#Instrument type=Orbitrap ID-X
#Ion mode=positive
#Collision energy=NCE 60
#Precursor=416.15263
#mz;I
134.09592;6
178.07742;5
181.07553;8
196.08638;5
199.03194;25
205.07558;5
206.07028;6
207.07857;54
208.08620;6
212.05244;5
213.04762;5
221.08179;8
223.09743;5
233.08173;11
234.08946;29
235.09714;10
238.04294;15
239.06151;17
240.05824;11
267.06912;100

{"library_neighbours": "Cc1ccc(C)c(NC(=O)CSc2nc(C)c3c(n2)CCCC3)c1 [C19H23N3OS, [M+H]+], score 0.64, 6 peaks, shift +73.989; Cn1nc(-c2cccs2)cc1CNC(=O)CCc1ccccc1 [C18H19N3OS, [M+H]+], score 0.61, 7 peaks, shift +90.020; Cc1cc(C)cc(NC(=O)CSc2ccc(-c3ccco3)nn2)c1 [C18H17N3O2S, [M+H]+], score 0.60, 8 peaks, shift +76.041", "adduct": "[M+H]+", "candidate_formulas": "C11H21F3N9O3P (-0.9 ppm), C15H25N7O3S2 (-1.6 ppm), C23H18FN5O2 (+2.2 ppm), C23H21N5OS (-3.2 ppm); 73 CHNOPSFCl formulas within 5 ppm", "formula": "C23H21N5OS", "smiles": "c1(C)ccc(NC(=O)CSc2ccc(-c3ccc(-n4cccn4)cc3)nn2)c(C)c1"}
